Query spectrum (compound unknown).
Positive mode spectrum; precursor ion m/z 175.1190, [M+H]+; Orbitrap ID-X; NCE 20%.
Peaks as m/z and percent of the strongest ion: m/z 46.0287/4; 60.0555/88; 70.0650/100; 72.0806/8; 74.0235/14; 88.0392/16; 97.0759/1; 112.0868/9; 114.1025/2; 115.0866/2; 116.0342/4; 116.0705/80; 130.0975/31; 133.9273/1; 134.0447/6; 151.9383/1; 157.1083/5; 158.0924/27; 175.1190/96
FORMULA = C6H14N4O2
SMILES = NC(N)=NCCCC(N)C(=O)O
NAME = Arginine
